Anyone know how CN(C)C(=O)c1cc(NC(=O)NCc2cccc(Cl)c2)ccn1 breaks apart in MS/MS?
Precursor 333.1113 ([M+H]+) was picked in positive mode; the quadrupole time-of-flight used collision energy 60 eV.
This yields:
|mz|RA|ion|
|:-:|:-:|:-:|
|125.016|16|C7H6Cl+|
|121.040|2|C6H5N2O+|
|119.025|45|C6H3N2O+|
|93.045|100|C5H5N2+|
|91.030|6|C5H3N2+|
